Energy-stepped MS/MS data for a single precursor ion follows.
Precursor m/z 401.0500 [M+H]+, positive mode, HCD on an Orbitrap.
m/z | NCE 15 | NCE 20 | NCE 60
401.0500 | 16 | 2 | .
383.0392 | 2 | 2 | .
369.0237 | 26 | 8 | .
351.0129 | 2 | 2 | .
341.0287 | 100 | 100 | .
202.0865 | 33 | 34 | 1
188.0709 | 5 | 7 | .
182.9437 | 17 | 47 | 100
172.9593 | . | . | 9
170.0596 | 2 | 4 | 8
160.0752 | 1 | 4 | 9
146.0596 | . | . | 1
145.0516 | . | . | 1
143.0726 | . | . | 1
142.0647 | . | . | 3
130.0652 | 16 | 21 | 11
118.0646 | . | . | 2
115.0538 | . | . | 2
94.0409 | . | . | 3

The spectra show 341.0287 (C17H14BrN2O+) as the strongest signal at low energy, with 182.9437 (C7H4BrO+) taking its place at high energy.
Peak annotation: 369.0237 C18H14BrN2O2+; 341.0287 C17H14BrN2O+; 202.0865 C12H12NO2+; 182.9437 C7H4BrO+; 130.0652 C9H8N+
Based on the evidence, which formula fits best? C19H17BrN2O3
Proposed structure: COC(=O)C(Cc1c[nH]c2ccccc12)NC(=O)c1ccc(Br)cc1
